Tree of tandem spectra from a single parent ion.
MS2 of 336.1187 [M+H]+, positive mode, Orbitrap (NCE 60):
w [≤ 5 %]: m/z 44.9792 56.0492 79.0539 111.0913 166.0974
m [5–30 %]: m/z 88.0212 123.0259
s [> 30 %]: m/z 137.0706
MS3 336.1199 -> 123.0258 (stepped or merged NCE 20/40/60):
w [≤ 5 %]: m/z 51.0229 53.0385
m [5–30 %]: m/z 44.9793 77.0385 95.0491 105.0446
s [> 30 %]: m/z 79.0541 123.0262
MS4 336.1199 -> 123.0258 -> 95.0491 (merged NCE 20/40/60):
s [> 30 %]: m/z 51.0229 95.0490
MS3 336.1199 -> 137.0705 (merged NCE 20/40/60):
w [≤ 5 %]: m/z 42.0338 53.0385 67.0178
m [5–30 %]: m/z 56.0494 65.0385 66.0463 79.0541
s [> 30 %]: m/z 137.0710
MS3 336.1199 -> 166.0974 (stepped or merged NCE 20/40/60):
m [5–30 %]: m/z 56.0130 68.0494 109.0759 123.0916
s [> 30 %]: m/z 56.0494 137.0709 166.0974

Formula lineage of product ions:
C16H22N3OS2+ -(C9H15N3OS)-> C7H7S+
C16H22N3OS2+ -(C9H13NS2)-> C7H9N2O+
C16H22N3OS2+ -(C8H10S2)-> C8H12N3O+
formula	C16H21N3OS2
smiles	Cc1nn(C)c(C)c1C(=O)N1CCSC(c2cccs2)CC1
